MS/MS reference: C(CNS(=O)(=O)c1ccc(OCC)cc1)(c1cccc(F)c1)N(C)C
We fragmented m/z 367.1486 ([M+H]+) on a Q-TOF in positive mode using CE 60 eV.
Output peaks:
s > 30 %: [121.065, 109.029, 91.054, 77.039]
m 5–30 %: [152.087, 151.080, 150.072, 141.001, 137.063, 136.056, 109.045, 103.055, 93.034, 92.026, 81.034, 65.039]
